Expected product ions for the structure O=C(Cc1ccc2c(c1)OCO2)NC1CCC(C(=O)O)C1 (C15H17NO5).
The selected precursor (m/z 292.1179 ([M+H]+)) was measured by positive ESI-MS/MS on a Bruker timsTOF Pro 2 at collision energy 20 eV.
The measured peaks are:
MZ:
112.0765, 130.0870, 135.0449, 292.1187
abundance:
1000, 258, 333, 264
